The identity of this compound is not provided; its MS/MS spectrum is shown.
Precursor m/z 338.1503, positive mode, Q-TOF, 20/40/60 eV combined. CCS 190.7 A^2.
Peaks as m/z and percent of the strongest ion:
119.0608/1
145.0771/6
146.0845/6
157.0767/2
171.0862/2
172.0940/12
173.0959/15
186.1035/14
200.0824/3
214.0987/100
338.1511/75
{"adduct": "[M+H]+", "formula": "C19H19N3O3", "smiles": "COc1ccc(OCC(=O)Nc2cccc(-c3nccn3C)c2)cc1"}
